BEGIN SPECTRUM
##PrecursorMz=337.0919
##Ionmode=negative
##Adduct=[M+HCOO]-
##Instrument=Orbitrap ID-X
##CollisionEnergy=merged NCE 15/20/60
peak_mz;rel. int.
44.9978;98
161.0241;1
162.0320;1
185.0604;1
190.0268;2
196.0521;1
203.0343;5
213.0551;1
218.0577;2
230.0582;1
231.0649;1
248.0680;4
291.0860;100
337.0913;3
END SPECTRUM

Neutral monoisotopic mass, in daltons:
292.0947
Write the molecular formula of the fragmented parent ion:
C16H17O8-
Which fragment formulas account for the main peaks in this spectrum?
291.0860 C15H15O6-; 203.0343 C11H7O4-; 44.9978 CHO2-
Suggest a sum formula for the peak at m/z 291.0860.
C15H15O6-
Losses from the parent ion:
CH2O2 (formic acid from the adduct) to 291.0860
Empirical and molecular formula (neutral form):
C15H16O6
Ring/double-bond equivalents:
8
State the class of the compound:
2-benzopyrans
What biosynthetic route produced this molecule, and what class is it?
Shikimates and Phenylpropanoids; Coumarins
Predicted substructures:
lactone; phenol; alcohol; methoxy; benzene ring
Structure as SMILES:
COc1cc(O)c2c(c1)C1=CC(O)C(O)CC1(C)OC2=O
Identity:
Altenuene
Source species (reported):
Alternaria alternata, Alternaria tenuis and 1 more
